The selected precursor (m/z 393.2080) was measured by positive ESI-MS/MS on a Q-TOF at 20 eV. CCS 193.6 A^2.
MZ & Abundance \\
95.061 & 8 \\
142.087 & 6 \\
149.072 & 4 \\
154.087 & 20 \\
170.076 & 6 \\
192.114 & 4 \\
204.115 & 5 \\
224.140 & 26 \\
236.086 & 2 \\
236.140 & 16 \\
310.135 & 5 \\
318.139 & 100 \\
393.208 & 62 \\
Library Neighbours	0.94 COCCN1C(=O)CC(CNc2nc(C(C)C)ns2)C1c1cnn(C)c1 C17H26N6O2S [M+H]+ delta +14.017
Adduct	[M+H]+
Formula	C18H28N6O2S
Fragments	318.139 C15H20N5OS+, 236.140 C12H18N3O2+, 224.140 C11H18N3O2+, 204.115 C11H14N3O+, 170.076 C7H12N3S+, 154.087 C8H12NO2+, 142.087 C7H12NO2+, 95.061 C5H7N2+
Rdbe	8
Smiles	COCCN1C(=O)CC(CNc2nc(C(C)(C)C)ns2)C1c1cnn(C)c1
